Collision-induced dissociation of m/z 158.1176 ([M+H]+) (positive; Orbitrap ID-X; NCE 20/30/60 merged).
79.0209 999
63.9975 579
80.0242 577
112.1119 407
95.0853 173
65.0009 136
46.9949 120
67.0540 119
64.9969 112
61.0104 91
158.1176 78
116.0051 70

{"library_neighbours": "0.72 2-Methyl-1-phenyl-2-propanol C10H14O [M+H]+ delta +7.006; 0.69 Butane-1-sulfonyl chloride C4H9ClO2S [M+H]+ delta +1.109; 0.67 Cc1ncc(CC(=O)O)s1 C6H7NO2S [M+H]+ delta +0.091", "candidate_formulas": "C8H15NO2 (+0.3 ppm)", "formula": "C8H15NO2", "neutral_losses": "CH2O2 (formic acid (or H2O + CO)) to 112.1119", "class": "Organic acids and derivatives / Carboxylic acids and derivatives", "smiles": "NC1(C(=O)O)CCCCCC1", "name": "1-AMINOCYCLOHEPTANECARBOXYLIC ACID"}
